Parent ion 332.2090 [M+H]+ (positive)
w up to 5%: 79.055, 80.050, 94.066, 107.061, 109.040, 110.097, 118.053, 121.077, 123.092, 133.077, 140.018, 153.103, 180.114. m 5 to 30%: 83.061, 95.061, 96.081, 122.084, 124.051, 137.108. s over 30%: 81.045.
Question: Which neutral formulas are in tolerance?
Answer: C15H30N3O3P (-2.3 ppm), C17H25N5O2 (+2.7 ppm), C12H25F4N5O (+6.6 ppm); 16 CHNOPSFCl formulas within 10 ppm
Question: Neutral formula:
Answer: C17H25N5O2
Question: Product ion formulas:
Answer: 153.103 C8H13N2O+; 137.108 C8H13N2+; 124.051 C5H6N3O+; 122.084 C7H10N2+; 121.077 C7H9N2+; 95.061 C5H7N2+; 83.061 C4H7N2+; 81.045 C4H5N2+
Question: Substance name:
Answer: (2R,3R)-2-(1-methyl-1H-pyrazol-5-yl)-N-{[1-(2-methylpropyl)-1H-imidazol-2-yl]methyl}oxolane-3-carboxamide
Question: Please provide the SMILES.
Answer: CC(C)Cn1ccnc1CNC(=O)C1CCOC1c1ccnn1C
Question: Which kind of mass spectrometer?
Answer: Bruker timsTOF Pro 2
Question: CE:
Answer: 60 eV
Question: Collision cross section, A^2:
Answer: 176.2
